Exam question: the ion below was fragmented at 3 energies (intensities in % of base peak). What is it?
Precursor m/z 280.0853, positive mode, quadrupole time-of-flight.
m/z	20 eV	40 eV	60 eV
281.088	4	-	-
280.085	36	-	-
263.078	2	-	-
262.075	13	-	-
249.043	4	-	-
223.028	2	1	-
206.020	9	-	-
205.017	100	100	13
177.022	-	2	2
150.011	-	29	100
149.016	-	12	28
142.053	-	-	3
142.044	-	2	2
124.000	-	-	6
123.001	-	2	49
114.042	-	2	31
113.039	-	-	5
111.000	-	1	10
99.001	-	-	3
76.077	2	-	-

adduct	[M+H]+
fragments	262.075 C13H13ClN3O+, 205.017 C10H6ClN2O+
formula	C13H14ClN3O2
smiles	CN(CCO)C(=O)c1cc(-c2ccccc2Cl)[nH]n1
name	5-(2-chlorophenyl)-N-(2-hydroxyethyl)-N-methyl-1H-pyrazole-3-carboxamide
